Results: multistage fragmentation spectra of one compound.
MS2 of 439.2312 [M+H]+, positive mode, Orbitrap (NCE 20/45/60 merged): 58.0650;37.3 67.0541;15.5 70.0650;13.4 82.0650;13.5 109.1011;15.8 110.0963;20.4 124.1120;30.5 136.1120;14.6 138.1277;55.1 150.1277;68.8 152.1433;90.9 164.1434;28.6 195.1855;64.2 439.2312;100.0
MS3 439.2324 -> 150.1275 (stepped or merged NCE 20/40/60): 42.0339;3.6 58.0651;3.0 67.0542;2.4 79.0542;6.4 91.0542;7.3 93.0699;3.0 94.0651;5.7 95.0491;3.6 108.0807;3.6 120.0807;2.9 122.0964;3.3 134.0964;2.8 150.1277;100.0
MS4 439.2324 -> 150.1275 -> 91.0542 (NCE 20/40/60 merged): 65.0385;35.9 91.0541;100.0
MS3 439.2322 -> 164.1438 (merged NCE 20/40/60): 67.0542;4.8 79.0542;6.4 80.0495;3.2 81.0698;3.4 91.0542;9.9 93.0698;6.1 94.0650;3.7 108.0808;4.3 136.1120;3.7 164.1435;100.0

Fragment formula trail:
C22H30F3N4O2+ -(C12H14F3N3O2)-> C10H16N+ -(C3H9N)-> C7H7+
C22H30F3N4O2+ -(C11H12F3N3O2)-> C11H18N+
What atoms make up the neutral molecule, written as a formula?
C22H29F3N4O2
Deduced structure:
C1(=O)CN(C(=O)C(C)N2CCCC3(CCN(C)CC3)C2)c2ccc(C(F)(F)F)cc2N1
